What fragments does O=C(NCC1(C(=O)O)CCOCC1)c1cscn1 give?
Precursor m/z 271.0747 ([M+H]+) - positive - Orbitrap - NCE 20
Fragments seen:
97.064 64 C6H9O+
129.011 20 C4H5N2OS+
165.045 11
195.058 48 C9H11N2OS+
207.058 7 C10H11N2OS+
225.069 90 C10H13N2O2S+
253.064 100 C11H13N2O3S+
